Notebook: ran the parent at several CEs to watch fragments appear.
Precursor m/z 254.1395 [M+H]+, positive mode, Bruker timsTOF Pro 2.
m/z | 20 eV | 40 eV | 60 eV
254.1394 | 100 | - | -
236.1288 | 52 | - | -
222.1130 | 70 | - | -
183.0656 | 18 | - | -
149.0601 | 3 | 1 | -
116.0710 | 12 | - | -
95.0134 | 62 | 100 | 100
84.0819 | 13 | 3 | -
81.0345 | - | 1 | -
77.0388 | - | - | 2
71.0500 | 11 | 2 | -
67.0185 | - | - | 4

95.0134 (C5H3O2+) becomes the base peak at high energy, while 254.1394 (C13H20NO4+) holds that role at low energy.
{"fragments": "236.1288 C13H18NO3+; 222.1130 C12H16NO3+; 183.0656 C9H11O4+; 116.0710 C5H10NO2+; 95.0134 C5H3O2+; 84.0819 C5H10N+; 71.0500 C4H7O+", "formula": "C13H19NO4", "smiles": "COCC1CN(C(=O)c2ccoc2)CC(C)(C)O1"}
